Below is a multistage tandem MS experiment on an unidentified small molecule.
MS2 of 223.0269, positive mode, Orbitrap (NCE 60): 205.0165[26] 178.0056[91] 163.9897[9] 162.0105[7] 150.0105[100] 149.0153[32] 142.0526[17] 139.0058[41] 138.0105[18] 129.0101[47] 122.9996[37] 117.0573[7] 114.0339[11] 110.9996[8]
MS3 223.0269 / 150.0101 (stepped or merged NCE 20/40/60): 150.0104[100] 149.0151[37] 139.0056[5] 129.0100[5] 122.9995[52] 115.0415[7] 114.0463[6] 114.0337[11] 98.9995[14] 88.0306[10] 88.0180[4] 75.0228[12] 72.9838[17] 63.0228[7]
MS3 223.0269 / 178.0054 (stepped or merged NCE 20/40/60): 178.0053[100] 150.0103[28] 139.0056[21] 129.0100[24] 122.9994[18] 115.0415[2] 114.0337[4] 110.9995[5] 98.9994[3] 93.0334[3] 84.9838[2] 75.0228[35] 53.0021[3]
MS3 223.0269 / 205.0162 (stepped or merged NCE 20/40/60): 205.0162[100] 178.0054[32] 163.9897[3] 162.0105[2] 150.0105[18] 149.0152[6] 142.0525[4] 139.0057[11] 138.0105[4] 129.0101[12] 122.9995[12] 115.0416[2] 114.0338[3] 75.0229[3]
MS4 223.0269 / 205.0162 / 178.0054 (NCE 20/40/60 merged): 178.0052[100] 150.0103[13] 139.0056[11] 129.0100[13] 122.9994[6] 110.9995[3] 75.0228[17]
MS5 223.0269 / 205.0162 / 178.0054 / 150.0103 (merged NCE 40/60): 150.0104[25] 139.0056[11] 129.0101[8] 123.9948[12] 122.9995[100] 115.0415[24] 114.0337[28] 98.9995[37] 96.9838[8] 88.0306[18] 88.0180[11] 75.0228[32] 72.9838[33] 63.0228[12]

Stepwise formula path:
C10H8ClN2O2+, minus CH3NO gives C9H5ClNO+
C10H8ClN2O2+, minus H2O gives C10H6ClN2O+, minus CHN gives C9H5ClNO+, minus CO gives C8H5ClN+
{"adduct": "[M+H]+", "formula": "C10H7ClN2O2", "smiles": "O=C(O)c1cn[nH]c1-c1cccc(Cl)c1"}
